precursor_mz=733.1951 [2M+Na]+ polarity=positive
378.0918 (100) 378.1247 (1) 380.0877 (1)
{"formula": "C15H21N3O3S2", "fragments": "378.0918 C15H21N3NaO3S2+", "rdbe": "7", "instrument": "Bruker timsTOF Pro 2", "collision_energy": "20/40/60 eV combined", "ccs": "267.6"}
